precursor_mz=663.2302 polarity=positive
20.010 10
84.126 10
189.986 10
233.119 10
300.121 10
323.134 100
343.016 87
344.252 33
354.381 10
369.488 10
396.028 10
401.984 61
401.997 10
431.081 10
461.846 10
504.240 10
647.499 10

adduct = [2M+Na]+
formula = C16H20N2O3S
instrument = Bruker timsTOF Pro 2
collision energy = 40 eV
ccs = 237.3
